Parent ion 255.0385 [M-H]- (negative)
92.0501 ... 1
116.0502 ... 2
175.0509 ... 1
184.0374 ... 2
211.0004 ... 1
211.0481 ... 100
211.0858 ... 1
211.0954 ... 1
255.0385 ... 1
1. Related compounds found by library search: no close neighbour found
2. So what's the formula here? C11H7F3N2O2
3. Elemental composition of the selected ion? C11H6F3N2O2-
4. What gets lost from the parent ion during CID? CO2 (carbon dioxide) to 211.0481
5. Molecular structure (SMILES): c1(-n2ncc(C(=O)O)c2C(F)(F)F)ccccc1
6. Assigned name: 1-phenyl-5-(trifluoromethyl)-1H-pyrazole-4-carboxylic acid
7. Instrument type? Orbitrap ID-X
8. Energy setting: NCE 20%
